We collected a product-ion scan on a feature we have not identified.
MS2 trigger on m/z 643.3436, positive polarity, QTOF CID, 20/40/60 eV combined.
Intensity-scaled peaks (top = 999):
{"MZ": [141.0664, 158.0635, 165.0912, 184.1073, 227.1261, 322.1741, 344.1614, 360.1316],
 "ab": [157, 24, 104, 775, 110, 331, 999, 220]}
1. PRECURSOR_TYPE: [2M+H]+
2. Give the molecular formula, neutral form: C16H23N3O4
3. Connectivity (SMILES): COc1ccc(C(C)NC(=O)N2CCC(C(N)=O)C2)c(OC)c1
